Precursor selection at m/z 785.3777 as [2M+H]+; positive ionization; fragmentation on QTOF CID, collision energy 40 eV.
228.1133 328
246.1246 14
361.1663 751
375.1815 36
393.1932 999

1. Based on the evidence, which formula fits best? C22H24N4O3
2. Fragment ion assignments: 393.1932 C22H25N4O3+, 375.1815 C22H23N4O2+, 361.1663 C21H21N4O2+, 228.1133 C13H14N3O+
3. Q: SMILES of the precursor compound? COC(=O)Cc1ccccc1NC(=O)c1nc(C)n(-c2ccccc2C(C)C)n1
